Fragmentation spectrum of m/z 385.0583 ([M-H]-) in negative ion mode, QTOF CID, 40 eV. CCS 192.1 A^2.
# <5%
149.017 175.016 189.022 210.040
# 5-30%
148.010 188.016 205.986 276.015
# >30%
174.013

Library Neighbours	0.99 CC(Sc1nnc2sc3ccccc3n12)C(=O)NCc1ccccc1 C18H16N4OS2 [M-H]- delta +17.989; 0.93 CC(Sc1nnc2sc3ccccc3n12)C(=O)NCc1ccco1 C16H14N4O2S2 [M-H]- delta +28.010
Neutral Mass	386.0671
Formula	C18H15FN4OS2
Smiles	c1cccc2c1sc1nnc(SC(C)C(=O)NCc3ccc(F)cc3)n12
